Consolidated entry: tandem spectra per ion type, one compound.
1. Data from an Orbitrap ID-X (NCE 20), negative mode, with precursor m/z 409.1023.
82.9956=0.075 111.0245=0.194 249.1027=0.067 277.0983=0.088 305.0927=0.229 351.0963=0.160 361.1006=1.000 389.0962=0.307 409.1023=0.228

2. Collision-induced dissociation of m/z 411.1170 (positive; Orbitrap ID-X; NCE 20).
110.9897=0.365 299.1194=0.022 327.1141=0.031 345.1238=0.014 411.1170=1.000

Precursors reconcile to 410.1096 from 409.1023 as [M-H]-; 410.1097 from 411.1170 as [M+H]+.
FORMULA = C22H19FN2O3S
FRAGMENTS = from the [M+H]+ precursor, 327.1141 C18H16FN2O3+; 110.9897 C5H3OS+
SMILES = O=C(COc1ccccc1F)Nc1ccc2c(c1)CN(C(=O)c1cccs1)CC2
